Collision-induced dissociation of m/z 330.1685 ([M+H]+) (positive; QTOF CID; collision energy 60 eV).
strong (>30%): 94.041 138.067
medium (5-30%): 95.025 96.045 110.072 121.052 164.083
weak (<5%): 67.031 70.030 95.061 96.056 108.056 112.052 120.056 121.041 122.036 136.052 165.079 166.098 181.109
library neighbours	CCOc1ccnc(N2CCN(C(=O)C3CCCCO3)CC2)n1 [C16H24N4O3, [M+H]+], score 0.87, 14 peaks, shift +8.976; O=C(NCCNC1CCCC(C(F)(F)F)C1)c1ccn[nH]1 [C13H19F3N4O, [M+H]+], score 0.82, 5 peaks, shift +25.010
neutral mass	329.1600
formula	C15H19N7O2
smiles	c1(C(=O)N2CCN(c3nccc(OCC)n3)CC2)nccnc1N
